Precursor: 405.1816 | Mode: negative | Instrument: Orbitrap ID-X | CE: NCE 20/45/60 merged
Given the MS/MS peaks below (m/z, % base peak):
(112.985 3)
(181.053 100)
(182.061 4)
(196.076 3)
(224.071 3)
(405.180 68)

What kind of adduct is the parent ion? [M-H]-. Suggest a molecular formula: C24H26N2O4. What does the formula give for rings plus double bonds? 13. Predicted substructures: alcohol, methoxy, secondary amine, benzene ring, indole. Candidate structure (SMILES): COc1ccccc1OCCNCC(O)COc1cccc2[nH]c3ccccc3c12. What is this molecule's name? carvedilol.
